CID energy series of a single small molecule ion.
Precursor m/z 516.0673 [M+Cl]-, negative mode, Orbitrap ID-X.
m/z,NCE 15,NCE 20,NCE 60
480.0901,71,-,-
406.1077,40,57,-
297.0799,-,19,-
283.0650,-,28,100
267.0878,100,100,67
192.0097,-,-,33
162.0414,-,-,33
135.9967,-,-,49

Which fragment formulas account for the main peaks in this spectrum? 480.0901 C23H19ClN5O3S-. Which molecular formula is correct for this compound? C23H20ClN5O3S. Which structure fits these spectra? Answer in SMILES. COc1ccc(NC(=O)CSc2nc3nccnc3c(=O)n2Cc2ccc(C)cc2)cc1Cl. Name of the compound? N-(3-chloro-4-methoxyphenyl)-2-({3-[(4-methylphenyl)methyl]-4-oxo-3,4-dihydropteridin-2-yl}sulfanyl)acetamide.
